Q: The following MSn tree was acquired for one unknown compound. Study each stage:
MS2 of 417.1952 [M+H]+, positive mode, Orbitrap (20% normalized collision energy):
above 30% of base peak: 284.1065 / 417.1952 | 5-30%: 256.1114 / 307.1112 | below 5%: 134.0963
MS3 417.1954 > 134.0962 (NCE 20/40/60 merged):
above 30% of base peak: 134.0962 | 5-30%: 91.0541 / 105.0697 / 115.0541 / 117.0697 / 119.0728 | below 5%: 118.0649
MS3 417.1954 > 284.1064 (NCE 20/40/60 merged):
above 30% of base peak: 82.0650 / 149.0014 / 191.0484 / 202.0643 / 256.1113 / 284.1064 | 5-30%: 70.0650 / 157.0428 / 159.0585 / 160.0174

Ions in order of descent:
C21H29N4O3S+ -(C12H17N3O3S)-> C9H12N+
C21H29N4O3S+ -(C9H11N)-> C12H18N3O3S+
- Composition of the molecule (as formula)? C21H28N4O3S
- What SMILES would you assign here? CC(C)n1cnc(S(=O)(=O)N2CCC(C(=O)N3CCc4ccccc4C3)CC2)c1
- Title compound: 2-(1-{[1-(PROPAN-2-YL)-1H-IMIDAZOL-4-YL]SULFONYL}PIPERIDINE-4-CARBONYL)-1,2,3,4-TETRAHYDROISOQUINOLINE
